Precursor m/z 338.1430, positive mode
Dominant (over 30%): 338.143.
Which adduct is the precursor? [M+H]+. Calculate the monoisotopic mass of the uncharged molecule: 337.1361. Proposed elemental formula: C18H19N5S. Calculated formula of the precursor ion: C18H20N5S+. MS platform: Orbitrap ID-X. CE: 20% (normalized).
